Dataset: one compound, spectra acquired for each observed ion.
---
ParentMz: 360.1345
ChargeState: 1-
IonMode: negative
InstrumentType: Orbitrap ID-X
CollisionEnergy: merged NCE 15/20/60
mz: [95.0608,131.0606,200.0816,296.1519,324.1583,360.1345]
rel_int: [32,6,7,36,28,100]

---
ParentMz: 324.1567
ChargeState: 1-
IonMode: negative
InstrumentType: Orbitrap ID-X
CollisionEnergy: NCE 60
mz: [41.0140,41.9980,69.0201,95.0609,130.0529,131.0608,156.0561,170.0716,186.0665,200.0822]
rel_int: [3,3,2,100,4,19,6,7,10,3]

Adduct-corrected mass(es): 325.1651 from 360.1345 as [M+Cl]-, 325.1640 from 324.1567 as [M-H]-.
Molecular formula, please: C16H19N7O
Note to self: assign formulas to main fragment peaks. from the [M+Cl]- precursor, 324.1583 C16H18N7O-
Identify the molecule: EiM08-40251
Proposed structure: Cc1cc(C)n(CCNC(=O)c2ccc(C)c(-n3cnnn3)c2)n1
